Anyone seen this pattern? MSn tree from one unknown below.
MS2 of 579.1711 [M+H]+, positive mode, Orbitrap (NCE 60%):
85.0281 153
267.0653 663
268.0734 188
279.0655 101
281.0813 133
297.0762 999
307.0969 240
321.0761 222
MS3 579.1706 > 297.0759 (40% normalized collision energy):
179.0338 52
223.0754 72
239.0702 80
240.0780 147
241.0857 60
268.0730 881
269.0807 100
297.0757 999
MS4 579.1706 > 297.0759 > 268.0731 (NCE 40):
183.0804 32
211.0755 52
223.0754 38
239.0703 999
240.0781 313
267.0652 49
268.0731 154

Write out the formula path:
C27H31O14+ -(C10H18O9)-> C17H13O5+ -(CHO)-> C16H12O4+
FORMULA: C27H30O14
CLASS: Isoflavonoids
SMILES: c1cc(O)c(C2OC(CO)C(O)C(O)C2O)c2occ(-c3ccc(OC4OC(CO)C(O)C(O)C4O)cc3)c(=O)c12
